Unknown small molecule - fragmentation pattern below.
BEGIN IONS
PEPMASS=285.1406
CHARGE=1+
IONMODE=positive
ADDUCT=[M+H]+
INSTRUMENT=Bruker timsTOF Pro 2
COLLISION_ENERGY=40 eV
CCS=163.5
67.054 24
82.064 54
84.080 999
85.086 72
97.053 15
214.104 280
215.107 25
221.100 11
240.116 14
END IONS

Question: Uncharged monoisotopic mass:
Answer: 284.1336
Question: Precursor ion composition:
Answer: C14H19F2N2O2+
Question: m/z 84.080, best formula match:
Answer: C5H10N+
Question: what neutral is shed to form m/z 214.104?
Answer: C3H5NO
Question: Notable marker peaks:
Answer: 84.080 = tetrahydropyridinium (piperidine type)
Question: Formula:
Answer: C14H18F2N2O2
Question: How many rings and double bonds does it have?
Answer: 6
Question: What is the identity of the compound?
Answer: 2-amino-1-[4-(2,4-difluorophenoxy)piperidin-1-yl]propan-1-one
Question: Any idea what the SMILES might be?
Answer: CC(N)C(=O)N1CCC(Oc2ccc(F)cc2F)CC1
